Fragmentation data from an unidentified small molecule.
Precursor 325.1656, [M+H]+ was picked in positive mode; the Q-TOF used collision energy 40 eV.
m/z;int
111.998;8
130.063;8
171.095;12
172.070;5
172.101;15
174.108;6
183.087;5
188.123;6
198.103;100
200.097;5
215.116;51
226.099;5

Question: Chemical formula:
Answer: C18H20N4O2
Question: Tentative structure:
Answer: Cc1noc(C)c1N(C)C(=O)c1cc(N(C)C)nc2ccccc12
